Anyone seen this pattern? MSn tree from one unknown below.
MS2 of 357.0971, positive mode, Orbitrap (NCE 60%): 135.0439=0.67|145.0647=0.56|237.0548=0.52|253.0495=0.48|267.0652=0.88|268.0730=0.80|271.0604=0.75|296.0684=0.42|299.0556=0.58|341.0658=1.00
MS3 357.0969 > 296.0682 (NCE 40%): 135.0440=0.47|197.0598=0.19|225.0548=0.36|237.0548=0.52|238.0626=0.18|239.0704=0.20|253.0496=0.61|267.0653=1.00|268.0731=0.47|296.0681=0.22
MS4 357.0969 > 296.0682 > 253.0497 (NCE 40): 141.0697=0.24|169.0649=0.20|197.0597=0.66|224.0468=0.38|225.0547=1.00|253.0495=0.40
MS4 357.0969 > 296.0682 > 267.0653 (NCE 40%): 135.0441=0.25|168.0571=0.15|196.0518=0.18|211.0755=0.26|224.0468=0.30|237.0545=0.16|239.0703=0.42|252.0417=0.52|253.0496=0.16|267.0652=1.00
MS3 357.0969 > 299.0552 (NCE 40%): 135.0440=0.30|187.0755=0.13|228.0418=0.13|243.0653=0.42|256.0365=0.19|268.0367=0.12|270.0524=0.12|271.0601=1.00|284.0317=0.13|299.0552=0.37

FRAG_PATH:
C19H17O7+ -(C2H5O2)-> C17H12O5+ -(C2H3O)-> C15H9O4+
C19H17O7+ -(C2H5O2)-> C17H12O5+ -(CHO)-> C16H11O4+
C19H17O7+ -(C3H6O)-> C16H11O6+
adduct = [M+H]+
formula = C19H16O7
class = Flavonoids / O-methylated flavonoids
name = 7,9-dimethoxy-6-(4-methoxyphenyl)-[1,3]dioxolo[4,5-g]chromen-8-one
smiles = COc1ccc(-c2oc3cc4c(c(OC)c3c(=O)c2OC)OCO4)cc1
